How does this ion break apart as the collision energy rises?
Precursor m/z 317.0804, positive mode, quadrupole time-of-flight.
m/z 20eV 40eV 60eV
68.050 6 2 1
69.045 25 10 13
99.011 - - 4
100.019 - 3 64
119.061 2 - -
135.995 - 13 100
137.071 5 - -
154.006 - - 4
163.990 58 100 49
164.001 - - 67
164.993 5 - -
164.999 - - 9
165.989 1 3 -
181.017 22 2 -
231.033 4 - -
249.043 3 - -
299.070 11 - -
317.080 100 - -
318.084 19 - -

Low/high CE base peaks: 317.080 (C15H14ClN4O2+) / 135.995 (C7H3ClN+).
Which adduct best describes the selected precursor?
[M+H]+
Which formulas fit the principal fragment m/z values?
299.070 C15H12ClN4O+; 181.017 C8H6ClN2O+; 163.990 C8H3ClNO+; 135.995 C7H3ClN+; 100.019 C7H2N+; 69.045 C3H5N2+
Provide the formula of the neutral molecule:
C15H13ClN4O2
What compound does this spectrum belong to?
2-chloro-5-cyano-N-[(1S,2R,3R)-3-hydroxy-2-(1H-pyrazol-1-yl)cyclobutyl]benzamide
Structure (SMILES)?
N#Cc1ccc(Cl)c(C(=O)NC2CC(O)C2n2cccn2)c1
